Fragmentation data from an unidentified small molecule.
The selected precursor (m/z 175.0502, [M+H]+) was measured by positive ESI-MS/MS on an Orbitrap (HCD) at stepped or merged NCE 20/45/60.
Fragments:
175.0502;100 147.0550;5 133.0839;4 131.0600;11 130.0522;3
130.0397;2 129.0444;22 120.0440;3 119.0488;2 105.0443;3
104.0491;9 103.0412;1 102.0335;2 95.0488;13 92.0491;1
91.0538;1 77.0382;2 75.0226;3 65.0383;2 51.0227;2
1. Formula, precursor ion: C9H7N2O2+
2. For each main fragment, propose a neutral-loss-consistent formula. 147.0550 C8H7N2O+, 131.0600 C8H7N2+, 129.0444 C8H5N2+
3. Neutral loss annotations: CO (carbon monoxide) to 147.0550; CO2 (carbon dioxide) to 131.0600; CH2O2 (formic acid (or H2O + CO)) to 129.0444
4. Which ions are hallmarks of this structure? 77.0382 = phenyl
5. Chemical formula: C9H6N2O2
6. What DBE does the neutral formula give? 8
7. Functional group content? carboxylic acid, benzene ring
8. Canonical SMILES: c1(C(=O)O)ccc2nccnc2c1
9. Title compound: Quinoxaline-6-carboxylic acid
